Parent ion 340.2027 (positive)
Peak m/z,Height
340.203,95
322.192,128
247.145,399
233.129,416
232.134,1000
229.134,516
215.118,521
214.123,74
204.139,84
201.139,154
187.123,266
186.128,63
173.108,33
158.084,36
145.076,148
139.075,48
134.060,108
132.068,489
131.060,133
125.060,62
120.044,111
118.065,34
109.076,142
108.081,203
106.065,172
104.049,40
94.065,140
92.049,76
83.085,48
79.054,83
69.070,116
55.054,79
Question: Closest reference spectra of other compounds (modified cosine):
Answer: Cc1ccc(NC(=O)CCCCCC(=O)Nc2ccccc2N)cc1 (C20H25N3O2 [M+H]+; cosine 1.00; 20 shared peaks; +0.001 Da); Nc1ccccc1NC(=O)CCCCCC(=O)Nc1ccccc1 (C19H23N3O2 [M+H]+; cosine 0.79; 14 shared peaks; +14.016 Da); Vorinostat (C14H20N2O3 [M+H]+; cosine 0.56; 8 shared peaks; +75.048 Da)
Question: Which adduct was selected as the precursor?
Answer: [M+H]+
Question: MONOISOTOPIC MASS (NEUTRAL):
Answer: 339.1947
Question: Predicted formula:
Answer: C20H25N3O2
Question: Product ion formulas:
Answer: 232.134 C14H18NO2+, 229.134 C14H17N2O+, 215.118 C13H15N2O+
Question: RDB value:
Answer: 10
Question: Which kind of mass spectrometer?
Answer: Orbitrap ID-X
Question: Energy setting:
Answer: stepped or merged NCE 20/30/60
